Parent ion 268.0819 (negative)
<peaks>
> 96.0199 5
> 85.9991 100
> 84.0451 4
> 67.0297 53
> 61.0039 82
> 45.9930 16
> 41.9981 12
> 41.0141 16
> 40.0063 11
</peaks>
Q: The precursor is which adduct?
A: [M+Cl]-
Q: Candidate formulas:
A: C7H15N5O4 (+0.4 ppm)
Q: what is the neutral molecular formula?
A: C7H15N5O4
Q: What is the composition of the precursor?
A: C7H15ClN5O4-
Q: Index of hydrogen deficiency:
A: 3
Q: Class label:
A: Carboxylic acids and derivatives / Amino acids, peptides, and analogues
Q: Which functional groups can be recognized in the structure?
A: ester; methoxy; primary amine; nitro; guanidine
Q: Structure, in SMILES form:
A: COC(=O)C(N)CCCN=C(N)N[N+](=O)[O-]
Q: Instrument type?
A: Orbitrap ID-X
Q: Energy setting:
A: 60% (normalized)
